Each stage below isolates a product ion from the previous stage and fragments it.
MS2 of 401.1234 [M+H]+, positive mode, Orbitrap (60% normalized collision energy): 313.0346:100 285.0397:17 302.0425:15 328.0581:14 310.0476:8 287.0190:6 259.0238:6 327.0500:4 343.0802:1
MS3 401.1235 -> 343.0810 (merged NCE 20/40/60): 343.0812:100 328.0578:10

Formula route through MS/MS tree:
C21H21O8+ -(C3H6O)-> C18H15O7+
formula: C21H20O8
smiles: COc1c2c(c(O)c3c(=O)c4c(OC)c(O)ccc4oc13)C1CCCC(C)(O2)O1
